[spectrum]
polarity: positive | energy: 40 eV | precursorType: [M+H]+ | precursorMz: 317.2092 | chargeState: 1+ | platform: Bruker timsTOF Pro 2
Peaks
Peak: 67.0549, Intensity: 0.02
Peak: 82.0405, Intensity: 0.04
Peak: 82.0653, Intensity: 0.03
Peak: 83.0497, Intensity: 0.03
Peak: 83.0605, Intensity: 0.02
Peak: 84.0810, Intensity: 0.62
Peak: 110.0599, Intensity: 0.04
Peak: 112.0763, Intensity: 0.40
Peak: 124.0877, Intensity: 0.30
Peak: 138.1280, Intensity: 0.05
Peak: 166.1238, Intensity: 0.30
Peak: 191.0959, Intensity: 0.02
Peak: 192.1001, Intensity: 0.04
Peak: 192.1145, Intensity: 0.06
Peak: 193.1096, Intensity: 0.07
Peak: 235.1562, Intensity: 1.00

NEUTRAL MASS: 316.2012
PRECURSOR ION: C16H25N6O+
FRAGMENTS: 235.1562 C12H19N4O+, 112.0763 C6H10NO+, 84.0810 C5H10N+
FORMULA: C16H24N6O
RDBE: 8
GROUPS: amide, pyrrolidine, pyrazole
SMILES: C(C(=O)N1CCCC1Cn1cc(C)cn1)(C(C)C)n1cncn1
